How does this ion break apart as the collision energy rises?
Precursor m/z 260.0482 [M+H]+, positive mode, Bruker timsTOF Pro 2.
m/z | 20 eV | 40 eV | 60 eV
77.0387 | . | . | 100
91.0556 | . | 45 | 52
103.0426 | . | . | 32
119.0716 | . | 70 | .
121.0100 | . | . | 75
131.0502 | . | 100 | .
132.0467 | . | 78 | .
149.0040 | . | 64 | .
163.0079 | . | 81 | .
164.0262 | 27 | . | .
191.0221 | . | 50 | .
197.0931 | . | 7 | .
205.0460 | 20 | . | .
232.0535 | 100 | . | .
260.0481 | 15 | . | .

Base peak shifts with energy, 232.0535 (C11H10N3OS+) first, then 77.0387 (C6H5+) at the top of the ramp.
- MS2 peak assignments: 232.0535 C11H10N3OS+; 91.0556 C7H7+; 77.0387 C6H5+
- What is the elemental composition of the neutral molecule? C12H9N3O2S
- Resolved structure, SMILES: COc1ccccc1C=c1sc2ncnn2c1=O
- Compound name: 5-[(2-methoxyphenyl)methylidene]-5H,6H-[1,2,4]triazolo[3,2-b][1,3]thiazol-6-one
